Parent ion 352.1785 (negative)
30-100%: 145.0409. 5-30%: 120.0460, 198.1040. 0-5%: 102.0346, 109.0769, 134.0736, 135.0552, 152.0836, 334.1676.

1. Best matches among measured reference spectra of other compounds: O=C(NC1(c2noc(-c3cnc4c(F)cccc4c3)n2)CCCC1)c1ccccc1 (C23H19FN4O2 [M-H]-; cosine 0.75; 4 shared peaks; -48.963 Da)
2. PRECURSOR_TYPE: [M-H]-
3. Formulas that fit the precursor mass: C19H23N5O2 (+1.7 ppm), C14H23F4N5O (+5.4 ppm), C11H28ClN9S (-5.4 ppm); 35 CHNOPSFCl formulas within 10 ppm
4. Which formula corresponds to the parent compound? C19H23N5O2
5. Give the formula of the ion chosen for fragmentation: C19H22N5O2-
6. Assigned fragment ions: 198.1040 C12H12N3-; 152.0836 C7H10N3O-; 120.0460 C7H6NO-; 109.0769 C6H9N2-
7. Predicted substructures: amide; benzene ring; pyrazole
8. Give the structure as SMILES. CCC(C)(NC(=O)c1ccccc1)c1noc(-c2cc(C(C)C)[nH]n2)n1
9. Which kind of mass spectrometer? Bruker timsTOF Pro 2
10. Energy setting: 40 eV
11. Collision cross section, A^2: 195.2
